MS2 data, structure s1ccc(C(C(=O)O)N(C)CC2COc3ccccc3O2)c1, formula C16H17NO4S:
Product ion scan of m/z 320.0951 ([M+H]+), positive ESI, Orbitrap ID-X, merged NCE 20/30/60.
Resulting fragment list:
high (> 30 %): 85.0103 [C4H5S+]	141.0003 [C6H5O2S+]	180.1019 [C10H14NO2+]	113.0052 [C5H5OS+]
mid (5–30 %): 320.0950 [C16H18NO4S+]	44.0493 [C2H6N+]	276.1055 [C15H18NO2S+]	70.0648 [C4H8N+]
